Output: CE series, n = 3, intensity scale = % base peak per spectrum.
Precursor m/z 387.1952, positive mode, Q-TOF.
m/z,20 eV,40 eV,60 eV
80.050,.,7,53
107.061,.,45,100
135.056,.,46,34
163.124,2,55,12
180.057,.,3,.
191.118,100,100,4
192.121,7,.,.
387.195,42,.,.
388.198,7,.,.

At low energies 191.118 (C11H15N2O+) dominates the spectrum; 107.061 (C6H7N2+) does so at high energies.
adduct	[M+H]+
fragments	191.118 C11H15N2O+; 163.124 C10H15N2+; 135.056 C7H7N2O+; 107.061 C6H7N2+; 80.050 C5H6N+
formula	C21H27ClN4O
smiles	CC(C)Cn1ncc(C(=O)NC2CCN(c3ccc(Cl)cc3)C2)c1C1CC1
